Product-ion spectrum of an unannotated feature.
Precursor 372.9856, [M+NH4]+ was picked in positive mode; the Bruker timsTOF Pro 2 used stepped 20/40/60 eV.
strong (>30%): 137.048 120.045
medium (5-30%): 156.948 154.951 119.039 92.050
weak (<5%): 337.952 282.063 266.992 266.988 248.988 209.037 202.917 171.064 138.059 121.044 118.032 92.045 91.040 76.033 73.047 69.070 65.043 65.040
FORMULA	C13H10BrNO4S
SMILES	O=C(O)c1cccc(NS(=O)(=O)c2ccc(Br)cc2)c1
NAME	3-(4-bromobenzenesulfonamido)benzoic acid
